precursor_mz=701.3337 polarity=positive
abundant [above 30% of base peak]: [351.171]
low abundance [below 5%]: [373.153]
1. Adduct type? [2M+H]+
2. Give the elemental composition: C21H22N2O3
3. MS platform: Bruker timsTOF Pro 2
4. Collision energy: 20 eV
5. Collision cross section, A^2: 258.9
